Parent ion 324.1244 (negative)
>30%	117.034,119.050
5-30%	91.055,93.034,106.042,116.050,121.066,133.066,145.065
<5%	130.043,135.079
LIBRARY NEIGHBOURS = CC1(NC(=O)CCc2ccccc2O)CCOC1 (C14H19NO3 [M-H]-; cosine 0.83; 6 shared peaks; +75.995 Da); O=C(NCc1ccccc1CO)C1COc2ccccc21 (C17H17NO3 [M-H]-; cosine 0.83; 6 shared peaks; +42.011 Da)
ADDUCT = [M-H]-
FORMULA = C19H19NO4
PRECURSOR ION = C19H18NO4-
FRAGMENTS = 119.050 C8H7O-, 117.034 C8H5O-, 106.042 C7H6O-
SMILES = CC(NC(=O)Cc1cccc(C(=O)O)c1)C1COc2ccccc21
INSTRUMENT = Bruker timsTOF Pro 2
COLLISION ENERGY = 60 eV
CCS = 178.7
